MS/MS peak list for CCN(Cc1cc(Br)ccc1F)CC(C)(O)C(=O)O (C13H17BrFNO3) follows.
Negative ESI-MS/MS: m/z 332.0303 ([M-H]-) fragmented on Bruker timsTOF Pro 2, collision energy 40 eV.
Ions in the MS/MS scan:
# m/z	Relative intensity
78.9195	100
85.0303	3
130.0504	15
172.9410	3
186.9574	8
